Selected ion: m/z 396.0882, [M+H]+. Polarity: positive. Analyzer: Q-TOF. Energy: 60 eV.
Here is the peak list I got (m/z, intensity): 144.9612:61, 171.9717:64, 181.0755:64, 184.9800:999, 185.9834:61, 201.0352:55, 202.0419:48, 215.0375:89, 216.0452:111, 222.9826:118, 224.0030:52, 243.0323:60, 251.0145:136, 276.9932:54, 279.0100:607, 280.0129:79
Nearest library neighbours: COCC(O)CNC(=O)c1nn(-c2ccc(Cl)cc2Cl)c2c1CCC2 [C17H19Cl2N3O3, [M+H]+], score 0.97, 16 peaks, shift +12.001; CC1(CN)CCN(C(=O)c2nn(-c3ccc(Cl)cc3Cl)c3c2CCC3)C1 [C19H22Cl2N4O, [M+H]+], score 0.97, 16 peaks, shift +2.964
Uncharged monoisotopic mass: 395.0803
Composition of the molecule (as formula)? C18H19Cl2N3O3
Which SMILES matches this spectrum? CN(C(=O)c1nn(-c2ccc(Cl)cc2Cl)c2c1CCC2)C1COCC1O
